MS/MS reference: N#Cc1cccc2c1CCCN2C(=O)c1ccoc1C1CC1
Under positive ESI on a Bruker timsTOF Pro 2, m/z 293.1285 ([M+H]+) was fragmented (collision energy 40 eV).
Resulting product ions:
77.040 62 C6H5+
79.056 69 C6H7+
107.050 100 C7H7O+
109.029 9 C6H5O2+
135.045 90 C8H7O2+
142.054 4 C9H6N2+
143.061 4 C9H7N2+
157.040 20 C9H5N2O+
157.077 11 C10H9N2+
209.072 4 C13H9N2O+
210.055 4
237.066 11 C14H9N2O2+
